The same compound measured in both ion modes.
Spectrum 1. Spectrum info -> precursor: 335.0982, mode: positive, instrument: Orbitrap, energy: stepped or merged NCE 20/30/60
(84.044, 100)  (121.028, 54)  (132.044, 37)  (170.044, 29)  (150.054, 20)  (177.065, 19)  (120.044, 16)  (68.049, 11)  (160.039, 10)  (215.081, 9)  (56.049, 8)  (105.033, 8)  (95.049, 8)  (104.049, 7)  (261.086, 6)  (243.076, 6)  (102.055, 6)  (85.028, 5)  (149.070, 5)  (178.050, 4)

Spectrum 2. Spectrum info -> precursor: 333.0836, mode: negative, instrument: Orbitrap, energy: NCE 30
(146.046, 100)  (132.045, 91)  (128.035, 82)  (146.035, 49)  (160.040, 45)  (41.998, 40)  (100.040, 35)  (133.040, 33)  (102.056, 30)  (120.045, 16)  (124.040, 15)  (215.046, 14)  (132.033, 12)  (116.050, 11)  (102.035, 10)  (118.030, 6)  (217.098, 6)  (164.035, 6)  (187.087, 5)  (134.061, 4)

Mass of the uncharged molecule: 334.0909 from 335.0982 as [M+H]+, 334.0909 from 333.0836 as [M-H]-.
What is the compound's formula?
C14H14N4O6
Formula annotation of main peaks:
from the [M-H]- precursor, 146.046 C5H8NO4-, 146.035 C7H4N3O-, 128.035 C5H6NO3-, 100.040 C4H6NO2-, 41.998 CNO-
Best-matching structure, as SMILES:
O=C(O)CCC(NC(=O)Cn1nnc2ccccc2c1=O)C(=O)O
